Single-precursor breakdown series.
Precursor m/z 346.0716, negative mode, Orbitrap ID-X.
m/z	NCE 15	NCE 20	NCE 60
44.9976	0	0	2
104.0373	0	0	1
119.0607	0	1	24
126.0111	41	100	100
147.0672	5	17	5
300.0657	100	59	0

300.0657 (C14H11ClN5O-) dominates at low energy and 126.0111 (C6H5ClN-) at high energy.
What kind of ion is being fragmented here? [M+HCOO]-
Determine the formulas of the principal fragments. 300.0657 C14H11ClN5O-; 147.0672 C7H7N4-; 126.0111 C6H5ClN-
Candidate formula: C14H12ClN5O
Write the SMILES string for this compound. Cn1nnc2cc(NC(=O)Nc3ccc(Cl)cc3)ccc21
Proper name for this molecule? N-(4-chlorophenyl)-N'-(1-methyl-1H-1,2,3-benzotriazol-5-yl)urea
